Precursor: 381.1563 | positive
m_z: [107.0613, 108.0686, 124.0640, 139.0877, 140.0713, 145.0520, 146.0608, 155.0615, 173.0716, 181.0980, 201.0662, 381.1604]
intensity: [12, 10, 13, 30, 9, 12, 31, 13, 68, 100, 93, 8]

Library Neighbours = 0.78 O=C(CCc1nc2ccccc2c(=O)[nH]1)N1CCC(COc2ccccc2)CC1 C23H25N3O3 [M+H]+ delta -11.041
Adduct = [M+H]+
Formula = C20H20N4O4
Fragments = 201.0662 C11H9N2O2+, 181.0980 C9H13N2O2+, 173.0716 C10H9N2O+
Smiles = c1(NC(=O)Cc2nn(C)c(=O)c3ccccc23)cc(NC(C)=O)ccc1OC
Name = N-(5-acetamido-2-methoxyphenyl)-2-(3-methyl-4-oxo-3,4-dihydrophthalazin-1-yl)acetamide
Instrument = Bruker timsTOF Pro 2
Collision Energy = 20/40/60 eV combined
Ccs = 185.0
